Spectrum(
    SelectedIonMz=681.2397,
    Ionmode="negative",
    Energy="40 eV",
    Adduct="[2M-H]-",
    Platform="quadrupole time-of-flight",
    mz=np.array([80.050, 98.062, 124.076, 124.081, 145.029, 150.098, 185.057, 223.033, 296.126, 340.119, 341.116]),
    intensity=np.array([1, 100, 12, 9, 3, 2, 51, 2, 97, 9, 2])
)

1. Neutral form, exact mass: 341.1239
2. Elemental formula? C17H18F3NO3
3. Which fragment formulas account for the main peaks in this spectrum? 124.076 C7H10NO-; 98.062 C5H8NO-
4. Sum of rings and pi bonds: 8
5. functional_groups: carboxylic acid; amide; benzene ring; pyrrolidine; trifluoromethyl
6. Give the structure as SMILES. c1(C2CCN(C(=O)C3(C(=O)O)CCC3)C2)ccccc1C(F)(F)F
